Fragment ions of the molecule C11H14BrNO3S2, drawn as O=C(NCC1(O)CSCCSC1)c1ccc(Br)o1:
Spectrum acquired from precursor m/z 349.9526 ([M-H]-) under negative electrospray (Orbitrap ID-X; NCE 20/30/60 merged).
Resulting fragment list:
349.9518  21
331.9409  12
289.9480  32
243.9600  18
204.0145  10
78.9181  100
58.9954  36
41.9979  20
